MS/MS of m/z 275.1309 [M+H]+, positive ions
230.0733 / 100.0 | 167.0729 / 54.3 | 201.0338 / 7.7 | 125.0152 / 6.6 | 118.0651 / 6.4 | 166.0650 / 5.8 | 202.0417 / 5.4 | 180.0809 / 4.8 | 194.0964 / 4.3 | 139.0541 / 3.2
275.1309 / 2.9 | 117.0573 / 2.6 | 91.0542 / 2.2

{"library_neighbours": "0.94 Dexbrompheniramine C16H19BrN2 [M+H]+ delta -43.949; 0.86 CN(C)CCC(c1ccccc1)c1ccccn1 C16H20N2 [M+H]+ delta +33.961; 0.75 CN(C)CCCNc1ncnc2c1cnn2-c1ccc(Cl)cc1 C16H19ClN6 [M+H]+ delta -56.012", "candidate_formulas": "C16H19ClN2 (-0.2 ppm), C13H22O4S (-0.9 ppm), C13H20ClFN2O (-4.4 ppm); 9 CHNOPSFCl formulas within 5 ppm", "formula": "C16H19ClN2", "class": "Pyridines and derivatives / Pheniramines", "smiles": "Clc1ccc(C(CCN(C)C)c2ccccn2)cc1", "name": "Dexchlorpheniramine", "instrument": "Orbitrap ID-X, MSn scans merged into one pseudo-MS2", "collision_energy": "merged NCE 15/20/30/40/60"}
